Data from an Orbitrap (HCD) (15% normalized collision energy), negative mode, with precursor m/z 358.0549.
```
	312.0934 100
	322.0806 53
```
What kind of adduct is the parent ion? [M+Cl]-
What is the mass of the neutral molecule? 323.0859
Neutral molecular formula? C15H18ClN3OS
Groups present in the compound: amide, secondary amine, piperidine, thiophene, aryl chloride
Inferred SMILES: CNC1CCCN(C(=O)c2c[nH]cc2-c2ccc(Cl)s2)C1
